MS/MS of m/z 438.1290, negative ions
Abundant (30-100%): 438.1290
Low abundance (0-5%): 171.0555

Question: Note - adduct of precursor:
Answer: [M-H]-
Question: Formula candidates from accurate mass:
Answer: C15H23F6N3O3S (-0.4 ppm), C23H22FN3O3S (-0.7 ppm), C16H26ClN3O9 (+1.2 ppm), C18H31ClNO5PS (+3.1 ppm), C13H23FN7O7P (-4.1 ppm); 113 CHNOPSFCl formulas within 5 ppm
Question: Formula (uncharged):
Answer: C23H22FN3O3S
Question: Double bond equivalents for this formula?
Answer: 14
Question: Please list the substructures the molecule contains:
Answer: amide, aniline nitrogen, sulfonamide, benzene ring, piperazine, aryl fluoride
Question: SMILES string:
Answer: O=C(c1cccc(NS(=O)(=O)c2cccc(F)c2)c1)N1CCN(c2ccccc2)CC1
Question: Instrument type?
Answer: Orbitrap ID-X
Question: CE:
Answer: 20% (normalized)
